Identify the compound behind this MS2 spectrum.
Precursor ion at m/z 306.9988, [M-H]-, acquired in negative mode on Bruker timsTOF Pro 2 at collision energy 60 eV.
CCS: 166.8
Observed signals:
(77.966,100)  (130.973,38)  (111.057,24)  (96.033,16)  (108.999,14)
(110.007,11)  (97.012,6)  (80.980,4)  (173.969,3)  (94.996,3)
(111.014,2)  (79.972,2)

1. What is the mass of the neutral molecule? 308.0056
2. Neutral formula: C10H13ClN2O3S2
3. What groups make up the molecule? lactam; sulfonamide; thiophene; aryl chloride
4. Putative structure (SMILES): Cc1cc(S(=O)(=O)NC2CC(=O)N(C)C2)sc1Cl
5. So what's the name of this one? 5-chloro-4-methyl-N-(1-methyl-5-oxopyrrolidin-3-yl)thiophene-2-sulfonamide
